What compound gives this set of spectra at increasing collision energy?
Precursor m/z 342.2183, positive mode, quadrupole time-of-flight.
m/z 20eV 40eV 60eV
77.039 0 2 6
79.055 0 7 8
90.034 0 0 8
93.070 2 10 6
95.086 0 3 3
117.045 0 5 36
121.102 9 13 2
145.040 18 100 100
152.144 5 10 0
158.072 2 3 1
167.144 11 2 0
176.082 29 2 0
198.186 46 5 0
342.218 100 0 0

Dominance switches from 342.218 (C20H28N3O2+) to 145.040 (C8H5N2O+) across the collision energy range.
1. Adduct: [M+H]+
2. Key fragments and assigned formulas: 198.186 C12H24NO+, 176.082 C9H10N3O+, 167.144 C11H19O+, 145.040 C8H5N2O+, 121.102 C9H13+, 117.045 C7H5N2+
3. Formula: C20H27N3O2
4. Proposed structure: CCOC1CC(N(C)C(=O)c2c[nH]c3cccnc23)C12CCCCC2
5. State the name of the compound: N-{3-ethoxyspiro[3.5]nonan-1-yl}-N-methyl-1H-pyrrolo[3,2-b]pyridine-3-carboxamide
